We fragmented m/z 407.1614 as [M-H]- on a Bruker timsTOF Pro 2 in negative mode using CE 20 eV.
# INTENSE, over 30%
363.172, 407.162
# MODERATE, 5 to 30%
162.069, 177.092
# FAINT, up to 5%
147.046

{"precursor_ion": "C23H23N2O5-", "fragments": "363.172 C22H23N2O3-, 177.092 C11H13O2-, 162.069 C10H10O2-", "neutral_losses": "CO2 (carbon dioxide) to 363.172", "formula": "C23H24N2O5", "smiles": "COc1cc2c(cc1OC)C(CC(=O)O)N(C(=O)c1cccc3c1ccn3C)CC2"}
